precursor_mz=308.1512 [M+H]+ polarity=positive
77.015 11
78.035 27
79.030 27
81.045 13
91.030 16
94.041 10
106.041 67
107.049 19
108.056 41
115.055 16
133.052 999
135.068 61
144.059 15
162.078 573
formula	C17H17N5O
precursor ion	C17H18N5O+
smiles	Cn1ncc2c(N3CC=C(c4ccc(O)cc4)CC3)ncnc21
instrument	Bruker timsTOF Pro 2
collision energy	60 eV
ccs	177.4
